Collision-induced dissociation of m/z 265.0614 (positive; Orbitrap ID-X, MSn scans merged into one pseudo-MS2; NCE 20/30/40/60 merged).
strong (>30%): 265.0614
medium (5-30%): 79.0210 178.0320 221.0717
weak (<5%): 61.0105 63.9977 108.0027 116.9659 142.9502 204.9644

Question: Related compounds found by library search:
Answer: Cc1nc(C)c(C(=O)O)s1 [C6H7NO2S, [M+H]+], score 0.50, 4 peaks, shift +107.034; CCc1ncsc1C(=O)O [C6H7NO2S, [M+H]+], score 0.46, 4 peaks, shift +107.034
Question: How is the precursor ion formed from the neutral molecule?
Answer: [M+Na]+
Question: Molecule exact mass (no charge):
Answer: 242.0725
Question: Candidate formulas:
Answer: C8H16F2N2S2 (-0.5 ppm), C10H14N2O3S (-1.4 ppm), C5H15ClN6OS (+2.2 ppm), C10H11F5O (-3.4 ppm); 12 CHNOPSFCl formulas within 5 ppm
Question: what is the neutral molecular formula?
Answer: C10H14N2O3S
Question: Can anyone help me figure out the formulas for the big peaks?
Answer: 221.0717 C9H14N2NaOS+, 178.0320 C9H8NOS+
Question: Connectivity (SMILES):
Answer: CC(C)(C)C(=O)Nc1nc(CC(=O)O)cs1
